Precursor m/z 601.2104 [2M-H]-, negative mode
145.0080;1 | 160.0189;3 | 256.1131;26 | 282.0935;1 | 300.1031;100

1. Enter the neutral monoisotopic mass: 301.1096
2. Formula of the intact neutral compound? C12H19N3O4S
3. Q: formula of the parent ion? C24H37N6O8S2-
4. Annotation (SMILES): Cn1nccc1S(=O)(=O)N1CCCCC1CCC(=O)O
5. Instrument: Bruker timsTOF Pro 2
6. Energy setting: 20/40/60 eV combined
7. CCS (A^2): 231.7
